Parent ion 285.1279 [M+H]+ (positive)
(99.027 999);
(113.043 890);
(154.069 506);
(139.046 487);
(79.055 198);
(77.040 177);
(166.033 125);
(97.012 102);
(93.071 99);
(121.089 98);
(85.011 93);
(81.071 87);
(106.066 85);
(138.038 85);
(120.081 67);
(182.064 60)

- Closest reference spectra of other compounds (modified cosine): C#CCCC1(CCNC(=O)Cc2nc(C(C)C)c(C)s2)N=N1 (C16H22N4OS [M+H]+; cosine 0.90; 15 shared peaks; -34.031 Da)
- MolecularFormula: C13H20N2O3S
- Assign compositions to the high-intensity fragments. 166.033 C8H8NOS+; 154.069 C8H12NS+; 139.046 C7H9NS+
- Resolved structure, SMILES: CCOC(=O)CNC(=O)Cc1nc(C(C)C)c(C)s1
- Which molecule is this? ethyl 2-{2-[5-methyl-4-(propan-2-yl)-1,3-thiazol-2-yl]acetamido}acetate
- Instrument: Bruker timsTOF Pro 2
- Energy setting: 60 eV
- Collision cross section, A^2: 168.8
